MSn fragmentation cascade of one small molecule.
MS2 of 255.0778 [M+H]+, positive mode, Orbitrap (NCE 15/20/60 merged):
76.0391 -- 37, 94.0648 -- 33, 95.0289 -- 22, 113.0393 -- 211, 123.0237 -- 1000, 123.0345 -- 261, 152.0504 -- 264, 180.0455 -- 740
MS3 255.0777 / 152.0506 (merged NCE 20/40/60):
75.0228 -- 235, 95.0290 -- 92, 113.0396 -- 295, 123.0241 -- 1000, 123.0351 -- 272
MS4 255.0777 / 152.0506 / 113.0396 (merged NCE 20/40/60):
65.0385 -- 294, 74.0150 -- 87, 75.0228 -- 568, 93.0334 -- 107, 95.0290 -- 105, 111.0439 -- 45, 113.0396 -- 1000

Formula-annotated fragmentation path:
C11H12FN2O4+, minus C3H5NO3 gives C8H7FNO+, minus C2HN gives C6H6FO+
1. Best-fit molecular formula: C11H11FN2O4
2. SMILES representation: O=C(O)CNC(=O)CNC(=O)c1ccc(F)cc1
